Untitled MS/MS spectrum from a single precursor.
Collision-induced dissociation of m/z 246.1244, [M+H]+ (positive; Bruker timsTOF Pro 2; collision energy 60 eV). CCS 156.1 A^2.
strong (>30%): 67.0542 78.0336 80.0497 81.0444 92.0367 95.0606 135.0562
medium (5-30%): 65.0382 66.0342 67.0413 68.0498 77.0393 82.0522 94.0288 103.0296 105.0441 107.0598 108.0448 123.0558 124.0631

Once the [M+H]+ adduct is accounted for, M = 246.1244 - 1.0073 = 245.1171 Da.
Formula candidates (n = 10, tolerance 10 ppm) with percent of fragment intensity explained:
C10H16FN3O3 -1.8 ppm, 81%
C13H15N3O2 +2.8 ppm, 100%
C11H20NO3P -3.9 ppm, 66%
C12H20ClNO2 -4.6 ppm, 51%
C8H16ClN7 +6.3 ppm, 97%
Best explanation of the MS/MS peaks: C13H15N3O2 (+2.8 ppm, RDBE 8).
Product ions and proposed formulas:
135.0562 C7H7N2O+, loss of C6H9NO
124.0631 C6H8N2O+, loss of C7H8NO
95.0606 C5H7N2+, loss of C8H9NO2
92.0367 C5H4N2+, loss of C8H12NO2
81.0444 C4H5N2+, loss of C9H11NO2
80.0497 C5H6N+, loss of C8H10N2O2
78.0336 C5H4N+, loss of C8H12N2O2
67.0542 C5H7+, loss of C8H9N3O2
65.0382 C5H5+, loss of C8H11N3O2
Structure: Cn1cccc(NC(=O)C2(C#N)CCCC2)c1=O (C13H15N3O2).
